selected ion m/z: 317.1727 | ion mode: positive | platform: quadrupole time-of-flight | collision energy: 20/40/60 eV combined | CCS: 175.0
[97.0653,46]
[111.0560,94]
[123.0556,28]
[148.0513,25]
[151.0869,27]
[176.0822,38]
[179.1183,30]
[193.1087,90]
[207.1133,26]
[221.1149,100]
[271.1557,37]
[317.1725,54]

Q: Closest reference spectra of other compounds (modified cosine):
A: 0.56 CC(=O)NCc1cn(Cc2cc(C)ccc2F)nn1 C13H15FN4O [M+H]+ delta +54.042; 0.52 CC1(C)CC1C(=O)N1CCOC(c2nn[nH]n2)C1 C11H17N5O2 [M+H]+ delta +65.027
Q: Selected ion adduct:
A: [M+H]+
Q: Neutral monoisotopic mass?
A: 316.1648
Q: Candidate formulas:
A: C10H23F3N6S (-0.9 ppm), C15H20N6O2 (+2.1 ppm), C10H21ClN10 (+4.8 ppm); 32 CHNOPSFCl formulas within 10 ppm
Q: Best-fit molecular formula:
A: C15H20N6O2
Q: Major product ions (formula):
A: 221.1149 C9H13N6O+; 111.0560 C5H7N2O+; 97.0653 C6H9O+
Q: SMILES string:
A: CC1(C)CC1C(=O)Nc1ncccc1OCCCc1nn[nH]n1
